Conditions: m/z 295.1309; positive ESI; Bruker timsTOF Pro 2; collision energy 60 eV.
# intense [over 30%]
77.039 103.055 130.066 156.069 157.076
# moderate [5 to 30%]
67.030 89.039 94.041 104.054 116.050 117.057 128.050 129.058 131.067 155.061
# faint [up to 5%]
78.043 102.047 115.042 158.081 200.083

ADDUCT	[M+H]+
PRECURSOR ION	C15H15N6O+
FRAGMENTS	156.069 C10H8N2+, 155.061 C10H7N2+, 116.050 C8H6N+, 94.041 C4H4N3+, 77.039 C6H5+
FORMULA	C15H14N6O
GROUPS	amide, aniline nitrogen, benzene ring, imidazole
SMILES	Nc1nccnc1C(=O)NCc1ccccc1-n1ccnc1
